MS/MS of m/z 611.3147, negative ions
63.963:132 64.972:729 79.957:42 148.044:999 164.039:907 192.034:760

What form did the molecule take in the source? [2M-H]-
Formula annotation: C13H26N2O4S
Formula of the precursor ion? C26H51N4O8S2-
Best-matching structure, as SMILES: C(C)C(C)C(NS(=O)(=O)N(C)C1CCCCC1)C(=O)O
Instrument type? Bruker timsTOF Pro 2
CE: 60 eV
Collision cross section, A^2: 237.8
